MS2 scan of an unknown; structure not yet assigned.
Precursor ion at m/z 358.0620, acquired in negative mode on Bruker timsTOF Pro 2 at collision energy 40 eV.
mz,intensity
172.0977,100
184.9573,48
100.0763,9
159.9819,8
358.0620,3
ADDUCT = [M-H]-
FORMULA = C16H19Cl2NO4
SMILES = O=C(Cc1ccc(Cl)c(Cl)c1)N(CCC(=O)O)C1CCOCC1
